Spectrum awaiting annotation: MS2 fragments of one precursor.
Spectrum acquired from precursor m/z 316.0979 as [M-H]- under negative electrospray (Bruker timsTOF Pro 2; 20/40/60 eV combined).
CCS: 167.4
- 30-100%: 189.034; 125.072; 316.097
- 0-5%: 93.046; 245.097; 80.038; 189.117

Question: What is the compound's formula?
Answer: C12H19N3O5S
Question: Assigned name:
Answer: 1-{[1-(2-methoxyethyl)-1H-pyrazol-4-yl]sulfonyl}piperidine-2-carboxylic acid
Question: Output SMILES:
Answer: COCCn1cc(S(=O)(=O)N2CCCCC2C(=O)O)cn1
